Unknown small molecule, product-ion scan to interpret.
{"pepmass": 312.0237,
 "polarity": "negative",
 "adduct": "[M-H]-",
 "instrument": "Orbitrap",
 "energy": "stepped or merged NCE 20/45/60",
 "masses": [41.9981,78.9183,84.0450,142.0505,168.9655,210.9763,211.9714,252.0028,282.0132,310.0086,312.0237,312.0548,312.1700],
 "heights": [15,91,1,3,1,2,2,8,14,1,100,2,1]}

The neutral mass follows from [M-H]- as 312.0237 + 1.0073 = 313.0310 Da.
Allowing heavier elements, C13H16BrNO3 fits at -1.2 ppm (RDBE 6).
My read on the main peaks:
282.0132 C12H13BrNO2-, loss of formaldehyde (CH2O)
252.0028 C11H11BrNO-, loss of C2H4O2
142.0505 C6H8NO3-, loss of C7H7Br
78.9183 Br-, loss of C13H15NO3; bromide
41.9981 CNO-, loss of C12H15BrO2; cyanate
Fragment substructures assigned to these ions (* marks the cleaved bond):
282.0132 *C1(NC(=O)c2cccc(Br)c2C)CCOC1
142.0505 *C(=O)NC1(CO)CCOC1
Formula C13H16BrNO3 - structure Cc1c(Br)cccc1C(=O)NC1(CO)CCOC1.
